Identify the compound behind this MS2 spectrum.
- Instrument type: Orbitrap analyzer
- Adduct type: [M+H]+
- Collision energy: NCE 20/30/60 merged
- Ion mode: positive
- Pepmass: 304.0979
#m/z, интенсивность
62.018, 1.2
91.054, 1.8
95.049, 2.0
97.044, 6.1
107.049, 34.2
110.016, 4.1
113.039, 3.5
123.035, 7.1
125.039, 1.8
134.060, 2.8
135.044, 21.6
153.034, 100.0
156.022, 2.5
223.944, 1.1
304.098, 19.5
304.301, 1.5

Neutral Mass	303.0907
Precursor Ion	C16H15FNO4+
Fragments	153.034 C8H6FO2+; 135.044 C8H7O2+; 113.039 C6H6FO+; 110.016 C6H3FO+; 107.049 C7H7O+; 97.044 C6H6F+
Diagnostic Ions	135.044 = methylenedioxybenzyl or methoxybenzoyl
Formula	C16H14FNO4
Rdbe	10
Groups	carboxylic acid, amide, methoxy, benzene ring, aryl fluoride
Smiles	N(Cc1ccc(C(=O)O)cc1)C(=O)c1cc(F)ccc1OC
